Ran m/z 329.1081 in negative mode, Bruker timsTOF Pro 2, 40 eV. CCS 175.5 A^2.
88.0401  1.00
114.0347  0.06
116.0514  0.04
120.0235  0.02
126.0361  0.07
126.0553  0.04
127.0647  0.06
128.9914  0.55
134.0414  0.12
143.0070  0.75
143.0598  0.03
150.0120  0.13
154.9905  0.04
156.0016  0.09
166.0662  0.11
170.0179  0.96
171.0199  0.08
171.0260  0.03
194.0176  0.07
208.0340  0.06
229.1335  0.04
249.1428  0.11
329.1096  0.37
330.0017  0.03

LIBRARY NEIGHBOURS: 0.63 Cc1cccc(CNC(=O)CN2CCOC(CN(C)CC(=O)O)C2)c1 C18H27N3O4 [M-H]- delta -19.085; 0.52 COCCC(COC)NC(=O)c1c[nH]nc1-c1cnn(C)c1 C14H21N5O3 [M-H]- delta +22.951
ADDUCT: [M-H]-
CANDIDATE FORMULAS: C16H24ClO3P (+0.7 ppm), C15H20ClFN2O3 (+2.2 ppm), C14H25Cl2FO3 (-3.3 ppm), C18H16F2N2O2 (-7.9 ppm); 65 CHNOPSFCl formulas within 10 ppm
FORMULA: C15H20ClFN2O3
SMILES: CN(CC(=O)O)CC1CN(Cc2ccc(Cl)c(F)c2)CCO1
NAME: 2-[({4-[(4-chloro-3-fluorophenyl)methyl]morpholin-2-yl}methyl)(methyl)amino]acetic acid
